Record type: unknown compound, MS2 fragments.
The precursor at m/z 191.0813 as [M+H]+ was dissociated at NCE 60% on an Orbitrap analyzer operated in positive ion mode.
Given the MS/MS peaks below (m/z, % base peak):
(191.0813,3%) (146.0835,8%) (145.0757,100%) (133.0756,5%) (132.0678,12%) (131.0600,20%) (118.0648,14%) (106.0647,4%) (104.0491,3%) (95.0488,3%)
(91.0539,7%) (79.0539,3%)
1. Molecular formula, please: C10H10N2O2
2. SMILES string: Cc1ccc2ncn(CC(=O)O)c2c1
